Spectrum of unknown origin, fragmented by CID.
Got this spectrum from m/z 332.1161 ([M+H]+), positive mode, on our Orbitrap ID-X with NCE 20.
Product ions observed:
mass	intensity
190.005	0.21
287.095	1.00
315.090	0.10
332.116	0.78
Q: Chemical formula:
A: C17H18ClN3O2
Q: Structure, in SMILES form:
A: NC(=O)C1(NC(=O)c2ccc(Cl)c3ncccc23)CCCCC1
